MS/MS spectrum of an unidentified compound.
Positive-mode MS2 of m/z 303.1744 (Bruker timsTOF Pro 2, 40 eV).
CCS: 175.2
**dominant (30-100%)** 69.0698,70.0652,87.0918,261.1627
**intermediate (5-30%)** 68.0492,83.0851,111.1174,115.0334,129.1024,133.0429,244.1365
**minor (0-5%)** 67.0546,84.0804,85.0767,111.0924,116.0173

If [M+H]+ is correct, the neutral compound is 303.1744 - 1.0073 = 302.1671 Da.
Within 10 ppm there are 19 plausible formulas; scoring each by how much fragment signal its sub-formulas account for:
C12H20F2N6O +1.5 ppm, 96%
C14H26N2O3S +2.3 ppm, 100%
C10H25F2N4O2P -4.0 ppm, 96%
C15H19FN6 +5.3 ppm, 95%
The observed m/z 115.0334 matches C4H7N2S+, which is contained in C14H26N2O3S and absent from C12H20F2N6O.
C14H26N2O3S explains the most fragment signal, so it is taken as the formula (+2.3 ppm, 3 rings plus double bonds).
My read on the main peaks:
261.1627 C12H25N2O2S+, loss of ketene (C2H2O)
87.0918 C4H11N2+, loss of C10H16O3S
83.0851 C6H11+, loss of C8H16N2O3S
70.0652 C4H8N+, loss of C10H19NO3S; pyrrolinium (proline/pyrrolidine immonium)
69.0698 C5H9+, loss of C9H18N2O3S
Each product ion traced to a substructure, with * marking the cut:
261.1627 *NC1CCN(S(=O)(=O)CCC2CCCCC2)C1
87.0918 *NC1CCN(*)C1
83.0851 *C1CCCCC1
70.0652 *C1CCN(*)C1
Best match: CC(=O)NC1CCN(S(=O)(=O)CCC2CCCCC2)C1 [C14H26N2O3S]
